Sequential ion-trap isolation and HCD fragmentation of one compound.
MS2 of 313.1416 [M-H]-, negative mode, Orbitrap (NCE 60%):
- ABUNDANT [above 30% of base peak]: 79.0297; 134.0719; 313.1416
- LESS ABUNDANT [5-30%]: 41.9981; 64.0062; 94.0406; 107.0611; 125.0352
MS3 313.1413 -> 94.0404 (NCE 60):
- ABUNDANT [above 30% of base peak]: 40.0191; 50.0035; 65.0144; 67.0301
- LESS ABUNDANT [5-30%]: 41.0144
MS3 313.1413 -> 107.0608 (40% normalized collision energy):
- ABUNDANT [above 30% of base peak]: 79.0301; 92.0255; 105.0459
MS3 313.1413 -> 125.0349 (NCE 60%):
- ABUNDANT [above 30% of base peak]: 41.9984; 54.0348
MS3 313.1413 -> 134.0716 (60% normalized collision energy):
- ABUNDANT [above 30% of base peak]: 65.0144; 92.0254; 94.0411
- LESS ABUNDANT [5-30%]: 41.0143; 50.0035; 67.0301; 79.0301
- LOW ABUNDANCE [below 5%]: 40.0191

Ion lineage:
C15H17N6O2- -(C11H13N3O2)-> C4H4N3-
C15H17N6O2- -(C9H10N4O2)-> C6H7N2-
C15H17N6O2- -(C10H12N4)-> C5H5N2O2-
C15H17N6O2- -(C8H9N3O2)-> C7H8N3-
Formula: C15H18N6O2
Smiles: Cn1c(=O)cc(N2CC3CN(c4ccncn4)CC3C2)[nH]c1=O
